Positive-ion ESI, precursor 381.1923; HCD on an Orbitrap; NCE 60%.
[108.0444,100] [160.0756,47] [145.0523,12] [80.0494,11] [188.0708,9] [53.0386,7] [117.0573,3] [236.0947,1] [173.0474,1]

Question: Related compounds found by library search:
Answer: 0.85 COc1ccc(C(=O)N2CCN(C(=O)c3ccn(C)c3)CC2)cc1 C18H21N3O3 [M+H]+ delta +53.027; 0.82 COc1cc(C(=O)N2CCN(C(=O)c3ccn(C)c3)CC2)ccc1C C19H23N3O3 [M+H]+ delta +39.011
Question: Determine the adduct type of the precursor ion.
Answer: [M+H]+
Question: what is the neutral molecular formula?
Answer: C21H24N4O3
Question: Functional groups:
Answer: amide, methoxy, benzene ring, indole, piperazine
Question: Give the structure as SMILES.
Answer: COc1ccc2[nH]cc(CC(=O)N3CCN(C(=O)c4cccn4C)CC3)c2c1
